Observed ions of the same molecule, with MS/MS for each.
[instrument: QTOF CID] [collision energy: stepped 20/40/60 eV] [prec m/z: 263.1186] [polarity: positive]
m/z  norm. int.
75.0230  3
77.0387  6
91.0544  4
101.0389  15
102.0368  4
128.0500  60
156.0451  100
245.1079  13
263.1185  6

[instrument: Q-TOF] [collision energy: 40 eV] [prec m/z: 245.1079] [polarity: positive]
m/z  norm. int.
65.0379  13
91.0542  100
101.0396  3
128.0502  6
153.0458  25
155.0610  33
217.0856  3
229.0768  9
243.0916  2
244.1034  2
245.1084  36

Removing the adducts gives 262.1113 from 263.1186 as [M+H]+, 262.1112 from 245.1079 as [M+H-H2O]+.
Question: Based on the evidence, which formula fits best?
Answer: C17H14N2O
Question: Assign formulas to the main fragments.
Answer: from the [M+H-H2O]+ precursor, 229.0768 C16H9N2+; 155.0610 C10H7N2+; 153.0458 C10H5N2+; 128.0502 C9H6N+; 91.0542 C7H7+
Question: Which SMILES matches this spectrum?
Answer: c1ccc(C(=O)Nc2ccc(C)cc2)c2ncccc12
